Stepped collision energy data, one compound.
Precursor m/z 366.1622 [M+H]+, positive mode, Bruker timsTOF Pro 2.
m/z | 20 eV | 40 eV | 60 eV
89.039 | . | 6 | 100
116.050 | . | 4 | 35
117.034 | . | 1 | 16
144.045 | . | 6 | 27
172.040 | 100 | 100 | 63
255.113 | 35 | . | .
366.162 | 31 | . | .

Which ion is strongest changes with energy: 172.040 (C10H6NO2+) at the low end, 89.039 (C7H5+) at the high end.
1. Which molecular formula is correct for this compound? C21H20FN3O2
2. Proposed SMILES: O=C(c1ccc(-c2cnco2)cc1)N1CCC(Nc2ccc(F)cc2)CC1
